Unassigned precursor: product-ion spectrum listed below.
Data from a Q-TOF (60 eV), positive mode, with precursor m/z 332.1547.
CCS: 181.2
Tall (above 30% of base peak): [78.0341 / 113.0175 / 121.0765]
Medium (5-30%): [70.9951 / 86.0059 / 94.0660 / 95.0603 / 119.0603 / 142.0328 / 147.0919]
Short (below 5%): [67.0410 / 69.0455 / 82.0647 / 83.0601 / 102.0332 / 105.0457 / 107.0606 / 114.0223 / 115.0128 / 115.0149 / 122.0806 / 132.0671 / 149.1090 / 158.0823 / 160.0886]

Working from [M+H]+: M = 332.1547 - 1.0073 = 331.1474 Da.
formula_candidates=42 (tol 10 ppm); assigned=C16H21N5OS; error=+2.2 ppm; rdbe=9
Interpretation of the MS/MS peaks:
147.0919 C9H11N2+, loss of C7H11N3OS
121.0765 C7H9N2+, loss of C9H13N3OS
113.0175 C4H5N2S+, loss of C12H17N3O
95.0603 C5H7N2+, loss of C11H15N3OS
78.0341 C5H4N+, loss of C11H18N4OS
Give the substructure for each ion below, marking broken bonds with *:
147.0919 *CCN(CC*)c1ccccn1
113.0175 *Cc1csc(N*)n1
78.0341 *c1ccccn1
It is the C16H21N5OS compound drawn as C(=O)(CC)Nc1nc(CN2CCN(c3ccccn3)CC2)cs1.
